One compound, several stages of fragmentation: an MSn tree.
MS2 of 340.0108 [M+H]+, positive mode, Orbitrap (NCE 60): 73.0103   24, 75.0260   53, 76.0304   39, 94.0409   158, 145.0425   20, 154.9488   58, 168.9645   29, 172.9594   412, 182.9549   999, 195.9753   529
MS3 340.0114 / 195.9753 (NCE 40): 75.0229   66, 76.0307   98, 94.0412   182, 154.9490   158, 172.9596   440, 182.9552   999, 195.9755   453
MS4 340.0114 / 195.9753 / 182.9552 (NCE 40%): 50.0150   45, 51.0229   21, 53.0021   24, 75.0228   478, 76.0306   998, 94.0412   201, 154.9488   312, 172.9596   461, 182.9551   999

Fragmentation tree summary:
C13H15BrN3OS+, minus C5H8N2OS gives C8H7BrN+
formula	C13H14BrN3OS
smiles	c1cc(C(C)=NNC2=NC(=O)C(CC)S2)ccc1Br
